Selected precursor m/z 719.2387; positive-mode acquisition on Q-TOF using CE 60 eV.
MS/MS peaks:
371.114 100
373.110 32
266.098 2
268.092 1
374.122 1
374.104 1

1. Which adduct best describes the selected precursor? [2M+Na]+
2. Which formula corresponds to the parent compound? C18H21ClN2O3
